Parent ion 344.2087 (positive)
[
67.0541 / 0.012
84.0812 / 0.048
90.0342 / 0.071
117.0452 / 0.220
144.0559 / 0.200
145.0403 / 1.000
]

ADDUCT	[M+H]+
NEUTRAL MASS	343.2008
FORMULA	C18H25N5O2
FRAGMENTS	145.0403 C8H5N2O+; 144.0559 C8H6N3+; 117.0452 C7H5N2+; 90.0342 C6H4N+; 84.0812 C5H10N+
DIAGNOSTIC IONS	84.0812 = tetrahydropyridinium (piperidine type)
SMILES	CC(C)(C)NC(=O)N1CCC(NC(=O)c2cn3ccccc3n2)CC1
NAME	N-tert-butyl-4-{imidazo[1,2-a]pyridine-2-amido}piperidine-1-carboxamide
INSTRUMENT	Bruker timsTOF Pro 2
COLLISION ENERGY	60 eV
CCS	181.1
